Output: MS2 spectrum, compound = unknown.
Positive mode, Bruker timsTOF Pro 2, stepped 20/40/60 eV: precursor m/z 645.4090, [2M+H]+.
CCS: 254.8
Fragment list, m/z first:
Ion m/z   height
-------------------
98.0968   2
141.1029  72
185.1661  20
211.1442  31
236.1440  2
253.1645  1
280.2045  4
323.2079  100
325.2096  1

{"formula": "C16H26N4O3", "name": "N-(3,5-dimethyl-1,2-oxazol-4-yl)-3-[(2-methylpropanamido)methyl]piperidine-1-carboxamide", "smiles": "Cc1noc(C)c1NC(=O)N1CCCC(CNC(=O)C(C)C)C1"}
